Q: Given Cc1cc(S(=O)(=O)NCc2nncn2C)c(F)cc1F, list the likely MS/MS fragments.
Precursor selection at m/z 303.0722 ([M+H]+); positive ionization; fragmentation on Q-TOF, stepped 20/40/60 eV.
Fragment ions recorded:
Strong: m/z 96.0560 [C4H6N3+]	127.0359 [C7H5F2+]	303.0728 [C11H13F2N4O2S+]
Medium: m/z 84.0556 [C3H6N3+]	97.0545	101.0201	107.0292 [C7H4F+]	111.0669 [C4H7N4+]	115.0356 [C6H5F2+]	143.0307	190.9978 [C7H5F2O2S+]	274.0458
Weak: m/z 69.0446	95.0297 [C6H4F+]	155.0418	175.0028 [C7H5F2OS+]
